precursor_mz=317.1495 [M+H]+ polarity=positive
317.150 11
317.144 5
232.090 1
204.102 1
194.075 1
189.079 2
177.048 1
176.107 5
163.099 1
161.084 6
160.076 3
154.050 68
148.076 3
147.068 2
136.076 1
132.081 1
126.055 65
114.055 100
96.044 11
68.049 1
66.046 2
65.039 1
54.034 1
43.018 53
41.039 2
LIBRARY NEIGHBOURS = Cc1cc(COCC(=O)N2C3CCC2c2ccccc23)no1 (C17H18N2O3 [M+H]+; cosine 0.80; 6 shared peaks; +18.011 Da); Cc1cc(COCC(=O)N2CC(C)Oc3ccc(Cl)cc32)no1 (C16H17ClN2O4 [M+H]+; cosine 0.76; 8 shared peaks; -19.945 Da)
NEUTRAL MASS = 316.1423
FORMULA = C17H20N2O4
SMILES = O=C(COCc1cc(C)on1)N1CCCc2cccc(OC)c21
INSTRUMENT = Orbitrap ID-X, MSn scans merged into one pseudo-MS2
COLLISION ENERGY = merged NCE 15/20/40/45/60
